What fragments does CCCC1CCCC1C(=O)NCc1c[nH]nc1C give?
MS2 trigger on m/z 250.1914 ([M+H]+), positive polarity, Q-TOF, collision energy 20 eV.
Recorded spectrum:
n	MZ	I(rel)
1	83.061	29
2	95.061	100
3	111.117	11
4	139.112	5
5	156.139	13
6	250.192	68
